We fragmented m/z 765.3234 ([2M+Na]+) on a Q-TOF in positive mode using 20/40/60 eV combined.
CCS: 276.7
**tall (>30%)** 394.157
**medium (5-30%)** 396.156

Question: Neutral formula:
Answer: C20H25N3O2S
